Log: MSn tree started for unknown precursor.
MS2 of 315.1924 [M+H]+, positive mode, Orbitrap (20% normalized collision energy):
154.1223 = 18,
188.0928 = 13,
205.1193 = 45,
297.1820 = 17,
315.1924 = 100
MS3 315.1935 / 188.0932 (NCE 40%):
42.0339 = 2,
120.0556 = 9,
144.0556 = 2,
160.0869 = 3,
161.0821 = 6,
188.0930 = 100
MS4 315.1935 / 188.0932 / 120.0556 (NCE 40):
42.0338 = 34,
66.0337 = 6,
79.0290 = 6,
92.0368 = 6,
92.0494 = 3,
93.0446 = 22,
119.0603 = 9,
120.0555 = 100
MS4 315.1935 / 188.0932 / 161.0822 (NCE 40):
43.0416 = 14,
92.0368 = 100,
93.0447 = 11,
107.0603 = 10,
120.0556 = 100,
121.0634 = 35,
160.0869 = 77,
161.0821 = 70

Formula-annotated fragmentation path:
C16H23N6O+, minus C7H13NO gives C9H10N5+, minus C3H4N2 gives C6H6N3+
C16H23N6O+, minus C7H13NO gives C9H10N5+, minus CHN gives C8H9N4+
- Molecular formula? C16H22N6O
- Inferred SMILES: O=C(NCCNc1ccc(-n2cccn2)nn1)C1CCCCC1
